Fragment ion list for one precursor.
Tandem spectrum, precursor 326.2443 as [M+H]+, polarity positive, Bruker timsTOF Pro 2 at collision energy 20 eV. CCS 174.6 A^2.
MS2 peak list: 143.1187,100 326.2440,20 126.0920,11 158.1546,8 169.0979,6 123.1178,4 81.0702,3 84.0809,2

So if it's [M+H]+, the molecule itself is 326.2443 - 1.0073 = 325.2370 Da.
The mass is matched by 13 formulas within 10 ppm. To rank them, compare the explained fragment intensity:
C17H31N3O3 +1.5 ppm, 100%
C13H27N9O +9.7 ppm, 96%
C10H31N9OS -0.6 ppm, 82%
Assigning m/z 169.0979 as C8H13N2O2+ works for C17H31N3O3; the same peak has no subformula in C13H27N9O.
Record: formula C17H31N3O3; mass accuracy +1.5 ppm; RDBE 4; chosen by fragment support.
Formulas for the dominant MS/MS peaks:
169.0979 C8H13N2O2+, loss of C9H19NO
158.1546 C9H20NO+, loss of C8H12N2O2
143.1187 C7H15N2O+, loss of C10H17NO2
126.0920 C7H12NO+, loss of C10H20N2O2
123.1178 C9H15+, loss of C8H17N3O3
The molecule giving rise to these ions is CC(=O)N1CCC(NC(=O)NCC2(C(C)CCO)CCC2)CC1 (C17H31N3O3).
